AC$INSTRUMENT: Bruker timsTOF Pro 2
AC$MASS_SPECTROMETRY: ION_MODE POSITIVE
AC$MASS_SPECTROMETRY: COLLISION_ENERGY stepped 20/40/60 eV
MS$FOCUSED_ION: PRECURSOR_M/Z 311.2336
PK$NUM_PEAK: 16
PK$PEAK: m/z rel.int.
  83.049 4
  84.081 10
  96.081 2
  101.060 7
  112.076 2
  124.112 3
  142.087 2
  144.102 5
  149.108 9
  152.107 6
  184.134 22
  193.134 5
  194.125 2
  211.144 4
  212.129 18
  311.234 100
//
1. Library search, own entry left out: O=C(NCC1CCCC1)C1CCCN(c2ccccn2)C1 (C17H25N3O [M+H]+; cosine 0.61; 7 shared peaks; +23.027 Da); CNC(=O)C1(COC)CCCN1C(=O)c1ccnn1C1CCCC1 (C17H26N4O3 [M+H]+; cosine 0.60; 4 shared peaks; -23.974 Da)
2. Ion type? [M+H]+
3. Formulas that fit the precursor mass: C10H30N8OS (0.0 ppm), C17H30N2O3 (+2.2 ppm), C12H31ClN6O (+5.0 ppm), C12H28F2N6O (-9.5 ppm); 11 CHNOPSFCl formulas within 10 ppm
4. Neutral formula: C17H30N2O3
5. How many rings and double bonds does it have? 4
6. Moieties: carboxylic acid, amide, tertiary amine, piperidine
7. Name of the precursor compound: 5-[3-(cyclohexylcarbamoyl)piperidin-1-yl]pentanoic acid
8. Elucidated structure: O=C(O)CCCCN1CCCC(C(=O)NC2CCCCC2)C1
